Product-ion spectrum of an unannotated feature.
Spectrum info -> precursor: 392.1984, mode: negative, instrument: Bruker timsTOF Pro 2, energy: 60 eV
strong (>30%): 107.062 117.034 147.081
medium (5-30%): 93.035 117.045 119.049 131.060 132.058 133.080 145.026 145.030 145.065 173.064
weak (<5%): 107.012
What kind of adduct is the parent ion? [M-H]-. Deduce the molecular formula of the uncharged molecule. C23H27N3O3. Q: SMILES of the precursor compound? NC(=O)C1CCN(c2ccccc2NC(=O)CC2CCOc3ccccc32)CC1. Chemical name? 1-{2-[2-(3,4-dihydro-2H-1-benzopyran-4-yl)acetamido]phenyl}piperidine-4-carboxamide.
